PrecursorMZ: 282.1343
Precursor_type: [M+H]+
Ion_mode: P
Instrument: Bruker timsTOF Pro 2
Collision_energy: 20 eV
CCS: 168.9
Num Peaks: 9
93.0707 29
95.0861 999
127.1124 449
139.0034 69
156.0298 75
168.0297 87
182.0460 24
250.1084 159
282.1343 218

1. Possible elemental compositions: C7H16F5N5O (-1.7 ppm), C14H19NO5 (+2.5 ppm), C12H24FNOS2 (-4.7 ppm), C9H20ClN5O3 (+5.5 ppm), C14H20ClN3O (-8.8 ppm); 16 CHNOPSFCl formulas within 10 ppm
2. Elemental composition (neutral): C14H19NO5
3. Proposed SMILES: c1(C(=O)NC2CC(C)(OC)C2(C)C)ccc(C(=O)O)o1
4. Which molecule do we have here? 5-[(3-methoxy-2,2,3-trimethylcyclobutyl)carbamoyl]furan-2-carboxylic acid
